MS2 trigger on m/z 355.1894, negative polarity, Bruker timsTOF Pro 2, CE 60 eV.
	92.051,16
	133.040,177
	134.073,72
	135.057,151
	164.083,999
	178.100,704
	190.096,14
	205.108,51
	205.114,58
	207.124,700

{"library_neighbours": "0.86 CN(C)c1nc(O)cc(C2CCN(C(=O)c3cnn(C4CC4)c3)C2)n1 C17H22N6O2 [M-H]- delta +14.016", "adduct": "[M-H]-", "neutral_mass": "356.1961", "candidate_formulas": "C18H24N6O2 (+1.7 ppm), C18H32N2OS2 (+3.0 ppm), C18H26F6 (+7.9 ppm); 49 CHNOPSFCl formulas within 10 ppm", "formula": "C18H24N6O2", "precursor_ion": "C18H23N6O2-", "smiles": "CN(C)c1nc(O)cc(C2CCN(C(=O)c3cnn(C)c3C3CC3)C2)n1"}
